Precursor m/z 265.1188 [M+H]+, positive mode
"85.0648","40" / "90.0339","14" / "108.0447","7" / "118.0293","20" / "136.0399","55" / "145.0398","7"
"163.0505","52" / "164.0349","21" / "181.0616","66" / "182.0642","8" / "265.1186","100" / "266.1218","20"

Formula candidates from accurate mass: C13H16N2O4 (+2.0 ppm), C14H12N6 (-3.1 ppm), C13H16F4O (-8.3 ppm), C13H19ClF2O (+8.6 ppm); 17 CHNOPSFCl formulas within 10 ppm. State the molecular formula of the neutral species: C13H16N2O4. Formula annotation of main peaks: 181.0616 C8H9N2O3+, 164.0349 C8H6NO3+, 163.0505 C8H7N2O2+, 136.0399 C7H6NO2+, 118.0293 C7H4NO+, 108.0447 C6H6NO+, 90.0339 C6H4N+, 85.0648 C5H9O+. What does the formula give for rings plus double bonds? 7. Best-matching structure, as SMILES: Cc1nc(C(=O)NC2(C)CCOC2)ccc1C(=O)O. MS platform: Bruker timsTOF Pro 2. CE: 20/40/60 eV combined. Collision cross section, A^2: 160.2.
